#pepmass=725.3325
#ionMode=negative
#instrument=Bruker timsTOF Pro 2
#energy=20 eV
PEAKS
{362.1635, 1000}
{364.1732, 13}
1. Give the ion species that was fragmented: [2M-H]-
2. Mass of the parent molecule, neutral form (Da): 363.1695
3. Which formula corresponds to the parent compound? C20H21N5O2
4. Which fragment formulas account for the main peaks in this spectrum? 362.1635 C20H20N5O2-
